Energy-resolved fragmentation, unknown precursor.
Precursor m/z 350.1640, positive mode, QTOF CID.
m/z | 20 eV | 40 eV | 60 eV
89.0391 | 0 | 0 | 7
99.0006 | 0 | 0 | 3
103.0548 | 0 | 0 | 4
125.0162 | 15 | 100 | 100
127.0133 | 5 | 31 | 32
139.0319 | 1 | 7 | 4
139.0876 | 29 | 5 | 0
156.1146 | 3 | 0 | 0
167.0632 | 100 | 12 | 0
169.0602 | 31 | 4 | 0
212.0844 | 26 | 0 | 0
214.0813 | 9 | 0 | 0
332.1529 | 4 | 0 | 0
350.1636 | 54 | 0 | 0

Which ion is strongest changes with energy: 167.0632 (C10H12Cl+) at the low end, 125.0162 (C7H6Cl+) at the high end.
- Precursor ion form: [M+H]+
- Molecular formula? C18H24ClN3O2
- Which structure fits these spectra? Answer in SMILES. o1nc(C(C)C)nc1CCNC(=O)C(C)(C)Cc1cccc(Cl)c1
